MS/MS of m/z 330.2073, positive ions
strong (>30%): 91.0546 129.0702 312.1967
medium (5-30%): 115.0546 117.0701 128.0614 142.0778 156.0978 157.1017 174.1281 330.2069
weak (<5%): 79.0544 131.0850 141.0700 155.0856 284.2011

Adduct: [M+H]+. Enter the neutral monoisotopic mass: 329.1991. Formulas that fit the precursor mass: C10H28FN7O2S (-2.7 ppm), C20H27NO3 (+2.8 ppm), C10H25F2N7O3 (+4.0 ppm), C15H28ClN5O (+5.4 ppm); 17 CHNOPSFCl formulas within 10 ppm. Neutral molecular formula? C20H27NO3. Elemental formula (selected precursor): C20H28NO3+. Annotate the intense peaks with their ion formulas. 312.1967 C20H26NO2+; 157.1017 C12H13+; 142.0778 C11H10+; 129.0702 C10H9+; 128.0614 C10H8+; 117.0701 C9H9+; 115.0546 C9H7+; 91.0546 C7H7+. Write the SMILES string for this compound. CC(C)CC(CC(=O)O)C(=O)N1CC2CC(c3ccccc3)C2C1. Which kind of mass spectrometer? Bruker timsTOF Pro 2. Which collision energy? 20/40/60 eV combined. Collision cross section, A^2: 180.6.
